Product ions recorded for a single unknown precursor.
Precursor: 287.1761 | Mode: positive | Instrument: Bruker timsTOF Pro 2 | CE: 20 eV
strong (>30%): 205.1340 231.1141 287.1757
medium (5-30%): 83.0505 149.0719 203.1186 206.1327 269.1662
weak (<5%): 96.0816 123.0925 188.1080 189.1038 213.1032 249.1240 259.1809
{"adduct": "[M+H]+", "formula": "C17H22N2O2", "smiles": "CC1CC1C(=O)Nc1cccc(N(C)C(=O)C2CC2C)c1"}
